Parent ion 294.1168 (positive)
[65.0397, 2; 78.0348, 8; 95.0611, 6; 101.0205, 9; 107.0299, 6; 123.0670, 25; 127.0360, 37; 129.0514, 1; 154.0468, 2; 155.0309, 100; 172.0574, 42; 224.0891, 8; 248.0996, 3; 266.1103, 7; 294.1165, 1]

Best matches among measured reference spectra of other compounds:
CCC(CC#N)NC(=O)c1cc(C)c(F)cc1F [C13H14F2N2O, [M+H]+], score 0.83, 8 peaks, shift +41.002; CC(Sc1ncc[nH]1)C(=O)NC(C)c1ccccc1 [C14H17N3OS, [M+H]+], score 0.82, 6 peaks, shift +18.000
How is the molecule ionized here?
[M+H]+
Q: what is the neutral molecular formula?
C13H13F2N5O
Which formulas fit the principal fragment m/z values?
172.0574 C8H8F2NO+; 155.0309 C8H5F2O+; 127.0360 C7H5F2+
2D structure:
Cc1cc(F)c(C(=O)NC(c2nn[nH]n2)C2CC2)cc1F
Instrument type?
Bruker timsTOF Pro 2
CE:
20/40/60 eV combined
Collision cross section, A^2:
164.2
